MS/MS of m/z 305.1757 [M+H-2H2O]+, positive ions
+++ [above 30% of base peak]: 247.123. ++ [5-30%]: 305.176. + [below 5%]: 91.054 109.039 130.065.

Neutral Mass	340.1899
Formula	C19H24N4O2
Name	4-(1,8-naphthyridin-2-yl)-N-[(oxolan-2-yl)methyl]piperidine-1-carboxamide
Smiles	O=C(NCC1CCCO1)N1CCC(c2ccc3cccnc3n2)CC1
Instrument	Orbitrap ID-X
Collision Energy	45% (normalized)
